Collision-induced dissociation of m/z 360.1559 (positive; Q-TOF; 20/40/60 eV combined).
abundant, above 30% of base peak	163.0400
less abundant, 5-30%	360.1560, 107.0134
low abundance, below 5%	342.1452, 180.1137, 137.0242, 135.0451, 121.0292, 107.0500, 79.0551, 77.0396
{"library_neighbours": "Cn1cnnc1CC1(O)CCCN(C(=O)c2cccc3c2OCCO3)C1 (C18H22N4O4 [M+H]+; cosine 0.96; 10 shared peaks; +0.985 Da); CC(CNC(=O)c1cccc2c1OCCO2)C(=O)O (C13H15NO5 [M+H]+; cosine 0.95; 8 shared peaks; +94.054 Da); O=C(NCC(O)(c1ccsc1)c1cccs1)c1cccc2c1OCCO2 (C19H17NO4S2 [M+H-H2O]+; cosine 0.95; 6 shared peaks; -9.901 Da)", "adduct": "[M+H]+", "formula": "C18H21N3O5", "fragments": "180.1137 C9H14N3O+, 163.0400 C9H7O3+, 107.0500 C7H7O+, 107.0134 C6H3O2+", "groups": "amide, alcohol, benzene ring, piperidine", "smiles": "Cc1noc(CC2(O)CCCN(C(=O)c3cccc4c3OCCO4)C2)n1"}
